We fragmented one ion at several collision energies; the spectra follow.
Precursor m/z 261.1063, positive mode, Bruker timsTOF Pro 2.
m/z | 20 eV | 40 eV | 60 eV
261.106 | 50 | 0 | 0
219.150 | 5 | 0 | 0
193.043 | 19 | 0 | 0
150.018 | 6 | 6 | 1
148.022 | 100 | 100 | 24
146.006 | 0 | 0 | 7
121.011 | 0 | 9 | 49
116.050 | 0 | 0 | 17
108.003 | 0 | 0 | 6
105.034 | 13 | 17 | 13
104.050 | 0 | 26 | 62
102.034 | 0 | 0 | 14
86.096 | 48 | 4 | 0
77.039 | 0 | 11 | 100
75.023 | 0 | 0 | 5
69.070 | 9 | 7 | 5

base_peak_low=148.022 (C8H6NS+); base_peak_high=77.039 (C6H5+)
- Precursor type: [M+H]+
- Major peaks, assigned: 193.043 C9H9N2OS+; 148.022 C8H6NS+; 121.011 C7H5S+; 104.050 C7H6N+; 102.034 C7H4N+; 86.096 C5H12N+; 77.039 C6H5+
- Based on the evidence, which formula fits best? C14H16N2OS
- Common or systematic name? 2-[(2-cyanophenyl)sulfanyl]-N-(cyclobutylmethyl)acetamide
- Structure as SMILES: N#Cc1ccccc1SCC(=O)NCC1CCC1
